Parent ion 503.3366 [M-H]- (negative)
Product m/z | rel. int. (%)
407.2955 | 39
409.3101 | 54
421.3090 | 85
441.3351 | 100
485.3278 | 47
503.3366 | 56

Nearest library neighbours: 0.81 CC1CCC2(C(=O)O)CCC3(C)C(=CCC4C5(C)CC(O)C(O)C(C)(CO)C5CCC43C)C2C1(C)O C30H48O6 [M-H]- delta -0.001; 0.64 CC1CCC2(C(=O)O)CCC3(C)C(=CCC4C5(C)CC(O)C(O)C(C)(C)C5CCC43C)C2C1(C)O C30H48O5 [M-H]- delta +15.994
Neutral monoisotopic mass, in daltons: 504.3451
Empirical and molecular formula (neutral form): C30H48O6
What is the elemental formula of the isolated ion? C30H47O6-
Which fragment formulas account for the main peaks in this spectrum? 485.3278 C30H45O5-; 441.3351 C29H45O3-; 421.3090 C29H41O2-; 409.3101 C28H41O2-; 407.2955 C28H39O2-
From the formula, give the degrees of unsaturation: 7
Is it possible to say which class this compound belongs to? Prenol lipids / Triterpenoids
Biosynthesis-based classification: Terpenoids / Triterpenoids
Elucidated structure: C12=CCC3C4(C)CC(O)C(O)C(C)(CO)C4CCC3(C)C1(C)CCC1(C(=O)O)CCC(C)(C)C(O)C21
Name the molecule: arjungenin
In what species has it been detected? Vochysia divergens, Terminalia engleri, Terminalia chebula, among others
MS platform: Orbitrap ID-X
Energy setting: 45% (normalized)
